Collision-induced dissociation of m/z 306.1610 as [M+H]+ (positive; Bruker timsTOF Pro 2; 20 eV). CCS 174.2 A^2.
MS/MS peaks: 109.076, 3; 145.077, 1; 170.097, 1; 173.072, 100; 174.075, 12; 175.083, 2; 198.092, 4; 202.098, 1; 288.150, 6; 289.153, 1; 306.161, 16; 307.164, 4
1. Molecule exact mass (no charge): 305.1528
2. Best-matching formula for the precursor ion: C19H20N3O+
3. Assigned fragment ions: 288.150 C19H18N3+, 173.072 C10H9N2O+
4. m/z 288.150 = C19H18N3+
5. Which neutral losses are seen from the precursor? H2O (water) to 288.150
6. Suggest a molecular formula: C19H19N3O
7. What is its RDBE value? 12
8. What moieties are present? tertiary amine; benzene ring; pyridine; pyrimidine
9. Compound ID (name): 6-methyl-2-[(1,2,3,4-tetrahydroisoquinolin-2-yl)methyl]-4H-pyrido[1,2-a]pyrimidin-4-one
10. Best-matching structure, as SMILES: Cc1cccc2nc(CN3CCc4ccccc4C3)cc(=O)n12
